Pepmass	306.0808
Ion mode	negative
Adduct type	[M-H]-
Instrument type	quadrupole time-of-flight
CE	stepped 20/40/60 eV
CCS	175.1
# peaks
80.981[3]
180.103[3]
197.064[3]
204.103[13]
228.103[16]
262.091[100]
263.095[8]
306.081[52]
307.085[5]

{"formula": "C15H17NO4S", "smiles": "c1sc(NC(=O)C23CC4CC(CC(C4)O2)C3)cc1C(=O)O", "name": "5-{2-oxatricyclo[3.3.1.1,3,7]decane-1-amido}thiophene-3-carboxylic acid"}
